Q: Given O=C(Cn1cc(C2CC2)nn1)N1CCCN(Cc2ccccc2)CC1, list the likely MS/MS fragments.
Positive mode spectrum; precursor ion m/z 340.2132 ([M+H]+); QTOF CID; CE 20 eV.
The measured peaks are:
peak	m/z (Th)	relative abundance
1	91.055	12
2	167.119	9
3	189.139	32
4	191.155	97
5	193.134	9
6	205.135	9
7	221.153	13
8	229.135	18
9	231.150	10
10	284.177	13
11	312.207	79
12	340.213	100
Ion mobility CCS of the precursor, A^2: 179.7
